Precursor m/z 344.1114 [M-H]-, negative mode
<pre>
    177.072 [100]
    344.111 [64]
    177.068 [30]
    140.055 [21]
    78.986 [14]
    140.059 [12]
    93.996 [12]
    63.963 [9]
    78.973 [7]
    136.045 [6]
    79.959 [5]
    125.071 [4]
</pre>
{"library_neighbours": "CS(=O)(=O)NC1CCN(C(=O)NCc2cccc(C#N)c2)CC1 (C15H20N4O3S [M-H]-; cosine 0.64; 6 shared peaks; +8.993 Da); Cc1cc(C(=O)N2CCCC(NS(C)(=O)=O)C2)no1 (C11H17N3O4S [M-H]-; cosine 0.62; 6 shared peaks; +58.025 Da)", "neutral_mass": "345.1181", "formula": "C14H23N3O3S2", "fragments": "140.055 C7H10NS-; 93.996 CH4NO2S-; 78.986 CH3O2S-", "smiles": "s1c(C)ccc1C(C)NC(=O)NC1CCCN(S(C)(=O)=O)C1", "instrument": "Bruker timsTOF Pro 2", "collision_energy": "20/40/60 eV combined", "ccs": "182.8"}
